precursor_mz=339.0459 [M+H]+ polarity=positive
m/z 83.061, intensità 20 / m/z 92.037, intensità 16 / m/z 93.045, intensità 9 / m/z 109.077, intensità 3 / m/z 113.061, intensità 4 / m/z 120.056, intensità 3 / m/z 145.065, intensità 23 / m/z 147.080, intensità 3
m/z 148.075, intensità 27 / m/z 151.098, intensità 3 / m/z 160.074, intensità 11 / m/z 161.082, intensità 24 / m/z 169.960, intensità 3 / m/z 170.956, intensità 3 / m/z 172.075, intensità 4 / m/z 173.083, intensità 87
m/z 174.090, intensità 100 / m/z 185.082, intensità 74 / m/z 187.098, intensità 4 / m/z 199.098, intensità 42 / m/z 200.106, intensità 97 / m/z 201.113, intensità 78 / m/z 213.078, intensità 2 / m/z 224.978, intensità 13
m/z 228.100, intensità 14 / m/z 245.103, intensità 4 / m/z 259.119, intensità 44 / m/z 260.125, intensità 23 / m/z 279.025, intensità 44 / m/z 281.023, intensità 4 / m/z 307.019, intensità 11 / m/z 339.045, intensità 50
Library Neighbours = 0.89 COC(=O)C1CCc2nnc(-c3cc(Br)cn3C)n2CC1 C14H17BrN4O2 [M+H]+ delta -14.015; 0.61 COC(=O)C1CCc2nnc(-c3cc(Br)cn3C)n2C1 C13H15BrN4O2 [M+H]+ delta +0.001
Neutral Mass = 338.0378
Formula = C13H15BrN4O2
Fragments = 201.113 C11H13N4+; 185.082 C10H9N4+; 173.083 C9H9N4+
Groups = ester; methoxy; aryl bromide
Smiles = COC(=O)C1CCc2nnc(-c3cc(Br)c[nH]3)n2CC1
Instrument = Bruker timsTOF Pro 2
Collision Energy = 40 eV
Ccs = 170.9
